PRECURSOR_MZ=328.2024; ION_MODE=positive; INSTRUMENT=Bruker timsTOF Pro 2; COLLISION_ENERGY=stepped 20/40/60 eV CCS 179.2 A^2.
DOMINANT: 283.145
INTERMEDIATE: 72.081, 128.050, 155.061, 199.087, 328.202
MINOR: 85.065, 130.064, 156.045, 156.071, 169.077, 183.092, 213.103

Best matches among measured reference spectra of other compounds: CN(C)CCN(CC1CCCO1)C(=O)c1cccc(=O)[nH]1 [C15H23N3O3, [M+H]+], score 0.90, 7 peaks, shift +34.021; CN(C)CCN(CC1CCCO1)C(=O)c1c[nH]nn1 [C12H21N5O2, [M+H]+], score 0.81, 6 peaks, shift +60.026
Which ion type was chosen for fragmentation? [M+H]+
Theoretical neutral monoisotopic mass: 327.1947
Formula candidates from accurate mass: C19H25N3O2 (+1.4 ppm), C13H27F2N3O4 (-5.6 ppm), C14H31FNO4P (-7.2 ppm), C15H31ClFNO3 (-7.7 ppm); 27 CHNOPSFCl formulas within 10 ppm
Which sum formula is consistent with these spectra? C19H25N3O2
Which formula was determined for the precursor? C19H26N3O2+
Peak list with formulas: 283.145 C17H19N2O2+; 199.087 C12H11N2O+; 183.092 C12H11N2+; 155.061 C10H7N2+; 128.050 C9H6N+; 85.065 C5H9O+; 72.081 C4H10N+
Mass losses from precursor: C2H7N (dimethylamine or ethylamine) to 283.145
Predicted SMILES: CN(C)CCN(CC1CCCO1)C(=O)c1nccc2ccccc12
What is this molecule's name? N-[2-(dimethylamino)ethyl]-N-[(oxolan-2-yl)methyl]isoquinoline-1-carboxamide
